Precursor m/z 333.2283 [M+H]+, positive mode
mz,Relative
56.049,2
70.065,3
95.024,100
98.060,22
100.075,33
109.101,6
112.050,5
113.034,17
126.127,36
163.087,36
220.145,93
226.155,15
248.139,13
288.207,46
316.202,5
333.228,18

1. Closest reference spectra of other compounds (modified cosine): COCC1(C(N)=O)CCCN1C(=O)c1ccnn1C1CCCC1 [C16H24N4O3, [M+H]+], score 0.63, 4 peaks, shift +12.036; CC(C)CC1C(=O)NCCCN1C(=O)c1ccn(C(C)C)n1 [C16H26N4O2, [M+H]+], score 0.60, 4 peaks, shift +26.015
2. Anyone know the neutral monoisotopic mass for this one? 332.2212
3. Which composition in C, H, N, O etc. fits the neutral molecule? C18H28N4O2
4. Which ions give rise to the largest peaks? 288.207 C17H26N3O+; 220.145 C12H18N3O+; 163.087 C9H11N2O+; 126.127 C8H16N+; 113.034 C4H5N2O2+; 100.075 C5H10NO+; 98.060 C5H8NO+; 95.024 C4H3N2O+
5. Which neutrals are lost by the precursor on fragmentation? CH3NO (formamide (or NH3 + CO)) to 288.207
6. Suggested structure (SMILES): CC1(C)CCC(NC(=O)c2ccnn2C2CCCC2)(C(N)=O)CC1
7. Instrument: Orbitrap ID-X
8. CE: NCE 20/30/60 merged
